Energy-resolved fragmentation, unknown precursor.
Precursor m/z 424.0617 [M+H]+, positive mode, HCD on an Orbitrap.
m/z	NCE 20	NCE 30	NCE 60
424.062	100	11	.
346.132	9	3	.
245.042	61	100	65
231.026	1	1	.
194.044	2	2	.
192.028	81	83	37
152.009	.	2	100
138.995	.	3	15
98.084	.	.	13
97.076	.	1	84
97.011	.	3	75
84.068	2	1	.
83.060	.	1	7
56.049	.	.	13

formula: C18H18FN3O2S3
smiles: O=S(=O)(c1cccs1)N1CCN(Cc2nc(-c3ccc(F)cc3)cs2)CC1
